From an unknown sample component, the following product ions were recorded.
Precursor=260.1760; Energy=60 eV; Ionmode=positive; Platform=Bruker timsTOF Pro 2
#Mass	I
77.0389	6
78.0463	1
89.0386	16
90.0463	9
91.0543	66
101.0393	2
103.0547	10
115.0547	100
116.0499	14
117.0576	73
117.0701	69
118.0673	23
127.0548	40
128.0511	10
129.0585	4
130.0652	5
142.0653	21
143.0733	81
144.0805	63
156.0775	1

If [M+H]+ is correct, the neutral compound is 260.1760 - 1.0073 = 259.1687 Da.
10 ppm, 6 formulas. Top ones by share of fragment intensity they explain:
C15H21N3O +1.0 ppm, 96%
C12H22FN3O2 -3.4 ppm, 8%
C8H18FN9 +7.0 ppm, 88%
Best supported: C15H21N3O, mass error +1.0 ppm, RDBE 7.
Consistent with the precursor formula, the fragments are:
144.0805 C10H10N+, loss of C5H12N2O
143.0733 C10H9N+, loss of C5H13N2O
117.0576 C8H7N+, loss of C7H15N2O
115.0547 C9H7+, loss of C6H15N3O
91.0543 C7H7+, loss of C8H15N3O; benzyl/tropylium
Explained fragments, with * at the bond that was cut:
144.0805 *CCc1ccc2[nH]ccc2c1
143.0733 *CCc1ccc2[nH]ccc2c1
117.0576 *c1ccc2[nH]ccc2c1
On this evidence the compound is 1-[2-(1H-indol-5-yl)ethyl]-3-methyl-3-(propan-2-yl)urea (C15H21N3O), SMILES CC(C)N(C)C(=O)NCCc1ccc2[nH]ccc2c1.
